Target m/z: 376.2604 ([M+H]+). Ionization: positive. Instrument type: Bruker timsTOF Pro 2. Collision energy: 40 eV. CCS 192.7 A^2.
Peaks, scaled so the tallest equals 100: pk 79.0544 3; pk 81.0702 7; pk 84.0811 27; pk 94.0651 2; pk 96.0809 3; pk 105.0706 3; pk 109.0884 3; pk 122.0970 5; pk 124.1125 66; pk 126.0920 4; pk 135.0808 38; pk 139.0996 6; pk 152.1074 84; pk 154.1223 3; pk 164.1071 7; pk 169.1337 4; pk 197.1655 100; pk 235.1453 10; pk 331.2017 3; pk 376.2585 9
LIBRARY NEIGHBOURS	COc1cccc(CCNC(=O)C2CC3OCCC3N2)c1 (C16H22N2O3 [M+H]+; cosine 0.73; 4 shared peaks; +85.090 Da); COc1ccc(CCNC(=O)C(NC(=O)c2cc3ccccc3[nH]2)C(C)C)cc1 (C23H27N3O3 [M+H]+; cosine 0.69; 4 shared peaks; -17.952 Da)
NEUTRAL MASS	375.2522
CANDIDATE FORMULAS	C14H33N9OS (+0.7 ppm), C21H33N3O3 (+2.5 ppm), C18H37N3O3S (-6.5 ppm); 21 CHNOPSFCl formulas within 10 ppm
FORMULA	C21H33N3O3
SMILES	COc1ccccc1CCNC(=O)CN1CCOC2CC(N(C)C)CCC21
